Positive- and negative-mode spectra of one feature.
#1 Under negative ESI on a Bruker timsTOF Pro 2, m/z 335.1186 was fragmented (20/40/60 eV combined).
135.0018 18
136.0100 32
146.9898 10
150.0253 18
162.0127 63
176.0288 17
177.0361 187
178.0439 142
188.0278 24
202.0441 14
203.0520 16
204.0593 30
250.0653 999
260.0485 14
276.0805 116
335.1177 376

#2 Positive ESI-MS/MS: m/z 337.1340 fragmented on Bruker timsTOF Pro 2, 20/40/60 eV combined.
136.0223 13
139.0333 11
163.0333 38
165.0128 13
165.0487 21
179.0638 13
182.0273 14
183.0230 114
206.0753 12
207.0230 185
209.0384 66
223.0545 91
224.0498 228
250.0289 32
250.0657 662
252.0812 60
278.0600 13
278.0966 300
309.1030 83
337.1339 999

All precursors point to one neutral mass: 336.1259 from 335.1186 as [M-H]-; 336.1267 from 337.1340 as [M+H]+.
{"formula": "C15H20N4O3S", "fragments": "from the [M+H]+ precursor, 278.0966 C13H16N3O2S+; 250.0657 C11H12N3O2S+; 224.0498 C9H10N3O2S+; 223.0545 C10H11N2O2S+; 207.0230 C9H7N2O2S+", "smiles": "CCOC(=O)c1sc2nc(C)nc(NC(C)CC(N)=O)c2c1C"}
